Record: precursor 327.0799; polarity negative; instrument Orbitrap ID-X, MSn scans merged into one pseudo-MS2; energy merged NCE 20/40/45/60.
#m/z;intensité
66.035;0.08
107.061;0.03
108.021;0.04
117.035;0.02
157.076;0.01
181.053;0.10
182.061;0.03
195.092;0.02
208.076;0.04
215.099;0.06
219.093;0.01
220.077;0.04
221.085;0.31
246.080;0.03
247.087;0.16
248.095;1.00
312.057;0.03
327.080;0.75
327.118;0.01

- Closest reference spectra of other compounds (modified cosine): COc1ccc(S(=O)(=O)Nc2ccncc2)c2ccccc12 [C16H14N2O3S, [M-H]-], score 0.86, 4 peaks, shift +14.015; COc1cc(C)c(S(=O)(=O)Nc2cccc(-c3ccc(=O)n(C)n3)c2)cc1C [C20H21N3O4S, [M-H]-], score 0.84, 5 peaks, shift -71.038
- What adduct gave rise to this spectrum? [M-H]-
- Formula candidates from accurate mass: C13H20F3O2PS (-0.6 ppm), C10H18F5O4P (+2.7 ppm), C17H16N2O3S (-3.0 ppm); 42 CHNOPSFCl formulas within 5 ppm
- Elemental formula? C17H16N2O3S
- Which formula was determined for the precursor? C17H15N2O3S-
- Note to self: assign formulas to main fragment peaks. 66.035 C4H4N-
- Propose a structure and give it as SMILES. COc1ccc(S(=O)(=O)Nc2ccc(-n3cccc3)cc2)cc1
